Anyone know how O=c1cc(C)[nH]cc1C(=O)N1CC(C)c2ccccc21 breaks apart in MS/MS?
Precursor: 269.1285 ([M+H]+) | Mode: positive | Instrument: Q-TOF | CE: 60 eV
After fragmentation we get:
tall (> 30 %): m/z 80.050 92.050 106.066 108.045 119.074 136.040
medium (5–30 %): m/z 67.019 91.054 94.065 95.013 118.066 134.097
